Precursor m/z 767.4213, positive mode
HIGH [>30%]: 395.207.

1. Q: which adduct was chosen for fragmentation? [2M+Na]+
2. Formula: C20H28N4O3
3. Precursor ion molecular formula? C40H56N8NaO6+
4. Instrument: Bruker timsTOF Pro 2
5. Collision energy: 60 eV
6. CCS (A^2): 268.6
